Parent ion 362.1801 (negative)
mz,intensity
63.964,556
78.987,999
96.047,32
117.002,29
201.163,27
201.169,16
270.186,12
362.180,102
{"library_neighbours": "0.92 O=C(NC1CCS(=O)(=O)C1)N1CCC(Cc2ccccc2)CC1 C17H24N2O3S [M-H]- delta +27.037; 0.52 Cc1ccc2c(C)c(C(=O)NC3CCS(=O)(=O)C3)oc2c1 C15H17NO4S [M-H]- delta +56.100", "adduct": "[M-H]-", "formula": "C20H29NO3S", "fragments": "96.047 C5H6NO-, 78.987 CH3O2S-, 63.964 O2S-", "smiles": "CC(C)(C)c1ccc(C2(C(=O)NC3CCS(=O)(=O)C3)CCCC2)cc1", "instrument": "Bruker timsTOF Pro 2", "collision_energy": "40 eV", "ccs": "195.9"}
